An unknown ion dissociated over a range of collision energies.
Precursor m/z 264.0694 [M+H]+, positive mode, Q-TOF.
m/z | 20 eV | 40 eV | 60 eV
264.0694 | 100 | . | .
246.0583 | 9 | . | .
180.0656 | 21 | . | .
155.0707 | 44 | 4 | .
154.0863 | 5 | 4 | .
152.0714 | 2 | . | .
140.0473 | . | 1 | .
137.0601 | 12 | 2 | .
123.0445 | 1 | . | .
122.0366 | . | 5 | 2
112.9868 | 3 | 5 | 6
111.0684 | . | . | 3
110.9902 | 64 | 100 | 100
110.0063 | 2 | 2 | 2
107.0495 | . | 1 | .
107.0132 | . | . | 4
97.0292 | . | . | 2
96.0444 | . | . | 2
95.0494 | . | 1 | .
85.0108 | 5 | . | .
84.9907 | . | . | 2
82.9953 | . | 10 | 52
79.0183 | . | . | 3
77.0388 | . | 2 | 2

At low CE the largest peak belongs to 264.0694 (C13H14NO3S+); by high CE, 110.9902 (C5H3OS+) is largest.
Interpreted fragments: 180.0656 C9H10NO3+; 137.0601 C8H9O2+; 110.9902 C5H3OS+; 82.9953 C4H3S+. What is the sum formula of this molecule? C13H13NO3S. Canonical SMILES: N(C(=O)c1ccsc1)c1cc(OC)cc(OC)c1.
